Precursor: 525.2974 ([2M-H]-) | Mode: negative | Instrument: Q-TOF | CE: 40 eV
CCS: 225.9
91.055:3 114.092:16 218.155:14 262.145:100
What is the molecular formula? C15H21NO3
Precursor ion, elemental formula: C30H41N2O6-
Top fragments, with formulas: 262.145 C15H20NO3-, 218.155 C14H20NO-, 114.092 C6H12NO-
Substructures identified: carboxylic acid, amide, benzene ring
Annotation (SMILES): C(=O)(O)c1cccc(CCNC(=O)C(CC)CC)c1
